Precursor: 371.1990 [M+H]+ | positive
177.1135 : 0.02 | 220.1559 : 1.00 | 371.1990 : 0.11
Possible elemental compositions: C19H23FN6O (0.0 ppm), C11H24F6N6O (+0.4 ppm), C19H31O5P (+2.2 ppm); 33 CHNOPSFCl formulas within 5 ppm
Give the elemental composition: C19H23FN6O
Canonical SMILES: CC1CN=C2C=C(N3CCN(C(=O)NCc4cccc(F)c4)CC3)N=CN21
What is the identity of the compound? N-[(3-FLUOROPHENYL)METHYL]-4-{3-METHYL-2H,3H-IMIDAZO[1,2-C]PYRIMIDIN-7-YL}PIPERAZINE-1-CARBOXAMIDE
Instrument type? Orbitrap ID-X
Energy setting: NCE 45
